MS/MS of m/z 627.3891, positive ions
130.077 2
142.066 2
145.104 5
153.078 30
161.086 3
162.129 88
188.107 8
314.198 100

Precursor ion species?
[2M+H]+
Mass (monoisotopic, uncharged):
313.1903
Which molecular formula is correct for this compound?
C17H23N5O
For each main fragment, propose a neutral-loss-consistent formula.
162.129 C11H16N+, 153.078 C6H9N4O+, 145.104 C11H13+
In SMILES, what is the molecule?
CCc1ccc2c(c1)CCN(C(=O)NCc1cn(CC)nn1)C2
Name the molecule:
6-ethyl-N-[(1-ethyl-1H-1,2,3-triazol-4-yl)methyl]-1,2,3,4-tetrahydroisoquinoline-2-carboxamide
Instrument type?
Bruker timsTOF Pro 2
CE:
20/40/60 eV combined
Collision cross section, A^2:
248.2
